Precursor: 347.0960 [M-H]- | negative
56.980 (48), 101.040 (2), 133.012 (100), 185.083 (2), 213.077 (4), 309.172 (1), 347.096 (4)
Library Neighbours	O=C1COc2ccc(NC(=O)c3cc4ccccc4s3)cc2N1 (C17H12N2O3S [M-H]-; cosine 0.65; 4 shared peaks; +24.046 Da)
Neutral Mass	348.1045
Candidate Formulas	C11H20N6O3S2 (-1.6 ppm), C11H17F5N4OS (-3.0 ppm), C19H16N4OS (-3.5 ppm); 52 CHNOPSFCl formulas within 5 ppm
Formula	C19H16N4OS
Smiles	Cn1cc(-c2ccc(CNC(=O)c3cc4ccccc4s3)cn2)cn1
Instrument	Orbitrap ID-X, MSn scans merged into one pseudo-MS2
Collision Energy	NCE 20/30/40/60 merged
